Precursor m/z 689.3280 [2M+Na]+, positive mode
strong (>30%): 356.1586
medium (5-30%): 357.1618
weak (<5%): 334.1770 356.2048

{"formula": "C17H23N3O4", "rdbe": "8", "instrument": "Bruker timsTOF Pro 2", "collision_energy": "40 eV", "ccs": "249.7"}
